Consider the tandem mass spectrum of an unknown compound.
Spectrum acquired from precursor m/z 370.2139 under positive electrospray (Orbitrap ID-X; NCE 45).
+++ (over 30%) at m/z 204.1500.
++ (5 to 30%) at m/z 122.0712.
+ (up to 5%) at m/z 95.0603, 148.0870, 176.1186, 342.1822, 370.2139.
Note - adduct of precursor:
[M+H]+
Monoisotopic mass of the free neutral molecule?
369.2052
The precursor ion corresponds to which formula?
C21H28N3O3+
Main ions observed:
204.1500 C12H18N3+, 176.1186 C10H14N3+, 122.0712 C6H8N3+, 95.0603 C5H7N2+
Determine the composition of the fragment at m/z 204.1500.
C12H18N3+
What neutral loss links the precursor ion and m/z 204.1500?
C9H10O3
Q: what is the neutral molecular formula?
C21H27N3O3
RDBE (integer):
10
Which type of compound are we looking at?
Benzenoids > Benzene and substituted derivatives > Benzoic acids and derivatives
Detected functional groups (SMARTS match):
ester, aniline nitrogen, benzene ring, piperidine
Structure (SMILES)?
CCOC(=O)c1ccc(OCCC2CCN(c3ccc(C)nn3)CC2)cc1
Name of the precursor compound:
Pirodavir
